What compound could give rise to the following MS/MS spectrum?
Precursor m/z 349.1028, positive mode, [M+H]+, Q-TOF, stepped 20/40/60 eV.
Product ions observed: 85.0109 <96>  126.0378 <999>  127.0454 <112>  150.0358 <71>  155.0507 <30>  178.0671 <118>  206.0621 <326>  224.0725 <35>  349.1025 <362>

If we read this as [M+H]+, the neutral should be 349.1028 - 1.0073 = 348.0955 Da.
Of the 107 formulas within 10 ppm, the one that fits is C17H17FN2O3S (+3.3 ppm, RDBE 10).
Product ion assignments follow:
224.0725 C11H11FNO3+, loss of C6H7NS
206.0621 C11H9FNO2+, loss of C6H9NOS
178.0671 C10H9FNO+, loss of C7H9NO2S
155.0507 C8H8FO2+, loss of C9H10N2OS
150.0358 C8H5FNO+, loss of C9H13NO2S
127.0454 C6H9NS+, loss of C11H9FNO3
Explained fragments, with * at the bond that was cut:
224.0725 *OC(=O)c1cc(N2CCCC2=O)ccc1F
206.0621 *C(=O)c1cc(N2CCCC2=O)ccc1F
178.0671 *c1cc(N2CCCC2=O)ccc1F
155.0507 *COC(=O)c1cc(*)ccc1F
Correct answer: Cc1nc(C)c(COC(=O)c2cc(N3CCCC3=O)ccc2F)s1 with formula C17H17FN2O3S
